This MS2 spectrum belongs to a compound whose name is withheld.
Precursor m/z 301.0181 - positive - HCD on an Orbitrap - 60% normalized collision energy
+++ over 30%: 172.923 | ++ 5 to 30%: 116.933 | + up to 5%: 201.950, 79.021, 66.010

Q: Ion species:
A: [M+H]+
Q: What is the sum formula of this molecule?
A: C11H13BrN2O3
Q: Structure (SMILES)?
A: NC(=O)C1CCN(C(=O)c2ccc(Br)o2)CC1
